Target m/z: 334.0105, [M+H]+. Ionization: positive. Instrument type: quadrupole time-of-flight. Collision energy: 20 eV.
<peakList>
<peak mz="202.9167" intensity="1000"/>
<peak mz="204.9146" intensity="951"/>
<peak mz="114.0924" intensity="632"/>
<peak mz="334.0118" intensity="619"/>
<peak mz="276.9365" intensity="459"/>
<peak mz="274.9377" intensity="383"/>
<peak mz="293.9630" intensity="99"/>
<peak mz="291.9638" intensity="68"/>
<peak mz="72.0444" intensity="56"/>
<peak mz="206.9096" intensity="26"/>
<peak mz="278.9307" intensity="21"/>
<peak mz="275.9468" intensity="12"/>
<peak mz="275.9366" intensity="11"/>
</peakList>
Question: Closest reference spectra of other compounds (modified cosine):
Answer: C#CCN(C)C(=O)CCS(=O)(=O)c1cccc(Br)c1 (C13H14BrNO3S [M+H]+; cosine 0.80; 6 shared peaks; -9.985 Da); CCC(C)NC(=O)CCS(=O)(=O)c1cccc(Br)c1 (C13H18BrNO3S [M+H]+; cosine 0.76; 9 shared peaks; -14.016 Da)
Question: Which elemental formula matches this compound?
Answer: C12H16BrNO3S
Question: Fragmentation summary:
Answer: 274.9377 C9H8BrO3S+, 202.9167 C6H4BrOS+, 114.0924 C6H12NO+
Question: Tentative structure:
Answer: C(=O)(CCS(=O)(=O)c1cccc(Br)c1)NC(C)C
Question: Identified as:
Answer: 3-(3-bromobenzenesulfonyl)-N-(propan-2-yl)propanamide
